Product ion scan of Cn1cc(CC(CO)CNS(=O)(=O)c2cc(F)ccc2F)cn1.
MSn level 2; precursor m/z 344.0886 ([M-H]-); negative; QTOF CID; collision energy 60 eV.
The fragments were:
[73.0079, 0.11] [C6H-]
[77.9648, 0.43] [NO2S-]
[79.9559, 0.06] [O3S-]
[81.0447, 0.14] [C4H5N2-]
[89.0019, 0.05]
[93.0137, 1.00]
[95.0299, 0.28] [C6H4F-]
[108.0246, 0.27]
[109.0088, 0.05]
[111.0246, 0.38]
[113.0202, 0.92] [C6H3F2-]
[128.0315, 0.59]
[129.0151, 0.11]
[158.9924, 0.06] [C6H4FO2S-]
[171.9881, 0.06]
[191.9929, 0.09]
CCS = 186.0
